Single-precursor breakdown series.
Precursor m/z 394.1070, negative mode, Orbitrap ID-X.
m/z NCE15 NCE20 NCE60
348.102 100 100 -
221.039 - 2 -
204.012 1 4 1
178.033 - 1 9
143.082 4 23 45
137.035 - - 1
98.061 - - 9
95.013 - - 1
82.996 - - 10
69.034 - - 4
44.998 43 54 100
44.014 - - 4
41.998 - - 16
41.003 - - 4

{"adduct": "[M+HCOO]-", "fragments": "348.102 C16H18N3O4S-; 143.082 C6H11N2O2-; 82.996 C4H3S-; 41.998 CNO-", "formula": "C16H19N3O4S", "smiles": "c1(CC(=O)N2CCC(O)(C(N)=O)CC2)nc(-c2cccs2)oc1C"}
